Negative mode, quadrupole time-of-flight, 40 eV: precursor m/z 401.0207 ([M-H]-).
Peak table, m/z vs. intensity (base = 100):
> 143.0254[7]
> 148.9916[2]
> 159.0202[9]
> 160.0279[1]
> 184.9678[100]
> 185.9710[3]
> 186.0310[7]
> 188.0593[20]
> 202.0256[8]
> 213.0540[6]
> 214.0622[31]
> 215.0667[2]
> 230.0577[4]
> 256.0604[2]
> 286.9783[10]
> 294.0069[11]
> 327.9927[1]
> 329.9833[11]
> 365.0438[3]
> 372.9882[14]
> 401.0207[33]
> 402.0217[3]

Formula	C18H12Cl2N4O3
Smiles	CCn1c(=O)[nH]c2cc(-c3nc(-c4c(Cl)cccc4Cl)no3)ccc2c1=O
